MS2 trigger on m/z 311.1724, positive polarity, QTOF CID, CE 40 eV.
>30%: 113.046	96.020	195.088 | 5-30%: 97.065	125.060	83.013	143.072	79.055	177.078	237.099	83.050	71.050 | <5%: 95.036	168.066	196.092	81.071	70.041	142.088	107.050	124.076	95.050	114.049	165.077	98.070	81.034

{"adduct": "[M+H]+", "formula": "C14H22N4O4", "smiles": "CC(C)(C)n1cnc(C(=O)NC2(CC(=O)O)CCCOC2)n1", "name": "2-[3-(1-tert-butyl-1H-1,2,4-triazole-3-amido)oxan-3-yl]acetic acid"}
